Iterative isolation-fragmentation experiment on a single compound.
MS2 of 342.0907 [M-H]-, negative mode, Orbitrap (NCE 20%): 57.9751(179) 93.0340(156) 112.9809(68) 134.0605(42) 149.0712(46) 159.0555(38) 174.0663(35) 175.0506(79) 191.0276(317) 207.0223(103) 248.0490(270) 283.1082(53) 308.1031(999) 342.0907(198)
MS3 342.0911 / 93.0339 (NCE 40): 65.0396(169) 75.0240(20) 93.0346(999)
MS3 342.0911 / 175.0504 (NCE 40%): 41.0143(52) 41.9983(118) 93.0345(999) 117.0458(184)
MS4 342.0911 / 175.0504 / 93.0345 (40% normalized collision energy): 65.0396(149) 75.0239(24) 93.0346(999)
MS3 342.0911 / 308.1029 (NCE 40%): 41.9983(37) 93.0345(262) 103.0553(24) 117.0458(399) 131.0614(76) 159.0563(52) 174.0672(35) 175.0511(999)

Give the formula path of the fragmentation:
C17H16N3O3S-, minus C11H11N3O2S gives C6H5O-
C17H16N3O3S-, minus H2S gives C17H14N3O3-
{"formula": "C17H17N3O3S", "smiles": "Cc1ccc(C(=O)NNC(=S)NC(=O)COc2ccccc2)cc1"}
